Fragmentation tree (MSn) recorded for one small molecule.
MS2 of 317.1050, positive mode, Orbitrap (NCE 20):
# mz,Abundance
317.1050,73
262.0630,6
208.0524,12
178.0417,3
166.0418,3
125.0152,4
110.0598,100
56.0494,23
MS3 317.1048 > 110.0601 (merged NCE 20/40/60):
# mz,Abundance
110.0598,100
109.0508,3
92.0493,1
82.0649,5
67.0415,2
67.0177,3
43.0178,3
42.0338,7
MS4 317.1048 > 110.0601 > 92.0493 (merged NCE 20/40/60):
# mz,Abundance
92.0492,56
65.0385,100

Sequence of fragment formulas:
C17H18ClN2O2+ -(C11H10ClNO)-> C6H8NO+ -(H2O)-> C6H6N+
Which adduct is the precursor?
[M+H]+
Molecular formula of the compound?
C17H17ClN2O2
Which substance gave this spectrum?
2-(4-chlorophenyl)-1-{3-[(2-methylpyridin-4-yl)oxy]azetidin-1-yl}ethan-1-one
Tentative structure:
C1C(Oc2ccnc(C)c2)CN1C(=O)Cc1ccc(Cl)cc1
